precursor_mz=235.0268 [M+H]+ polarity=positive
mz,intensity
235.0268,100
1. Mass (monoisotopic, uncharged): 234.0196
2. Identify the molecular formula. C11H7ClN2O2
3. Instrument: Orbitrap ID-X
4. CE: NCE 20%
